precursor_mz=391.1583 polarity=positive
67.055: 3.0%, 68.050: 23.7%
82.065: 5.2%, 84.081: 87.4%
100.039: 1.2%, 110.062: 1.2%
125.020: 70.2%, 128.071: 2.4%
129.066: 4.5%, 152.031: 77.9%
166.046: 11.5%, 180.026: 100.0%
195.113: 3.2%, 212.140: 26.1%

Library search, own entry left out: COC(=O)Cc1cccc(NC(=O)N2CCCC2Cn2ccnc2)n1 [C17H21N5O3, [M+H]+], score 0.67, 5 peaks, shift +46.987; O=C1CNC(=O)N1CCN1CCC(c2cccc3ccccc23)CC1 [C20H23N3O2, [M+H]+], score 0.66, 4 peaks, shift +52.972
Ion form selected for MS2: [M+H]+
Formula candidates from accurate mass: C19H20F2N4O3 (+1.7 ppm), C12H23N8O5P (-4.8 ppm), C15H26ClF3N2O4 (-5.9 ppm), C14H27FO11 (-7.0 ppm); 124 CHNOPSFCl formulas within 10 ppm
Molecular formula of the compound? C19H20F2N4O3
Degrees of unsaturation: 11
Structure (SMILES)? O=C(c1cc2c(F)c(F)ccc2[nH]1)N1CCC(N2C(=O)OC3CNCC32)CC1
Which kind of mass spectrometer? Bruker timsTOF Pro 2
Energy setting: 60 eV
Collision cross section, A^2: 189.3
